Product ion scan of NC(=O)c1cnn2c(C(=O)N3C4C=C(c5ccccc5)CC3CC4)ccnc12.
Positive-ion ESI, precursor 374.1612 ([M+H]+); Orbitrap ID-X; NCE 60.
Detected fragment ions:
91.054 = 96, 109.039 = 6, 118.040 = 6, 119.024 = 14, 129.070 = 6, 136.050 = 4, 141.070 = 13, 146.035 = 100, 154.078 = 4, 164.045 = 42, 167.085 = 12, 169.101 = 5, 177.053 = 5, 189.041 = 7, 347.150 = 4
